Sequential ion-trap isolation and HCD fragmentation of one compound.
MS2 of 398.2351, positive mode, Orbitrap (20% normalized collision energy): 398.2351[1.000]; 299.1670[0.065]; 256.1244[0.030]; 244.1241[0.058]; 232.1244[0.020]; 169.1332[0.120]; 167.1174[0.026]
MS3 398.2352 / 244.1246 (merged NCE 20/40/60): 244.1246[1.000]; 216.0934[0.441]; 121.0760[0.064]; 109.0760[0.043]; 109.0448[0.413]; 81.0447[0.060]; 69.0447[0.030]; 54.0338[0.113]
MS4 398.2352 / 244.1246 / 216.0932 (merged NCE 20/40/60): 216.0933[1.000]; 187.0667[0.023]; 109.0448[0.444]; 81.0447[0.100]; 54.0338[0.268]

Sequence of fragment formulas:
C22H29FN5O+, minus C8H14N2O gives C14H15FN3+, minus C2H4 gives C12H11FN3+
ADDUCT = [M+H]+
FORMULA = C22H28FN5O
SMILES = O=C(CN1CCCN(c2ccnc(Cc3ccc(F)cc3)n2)CC1)N1CCCC1
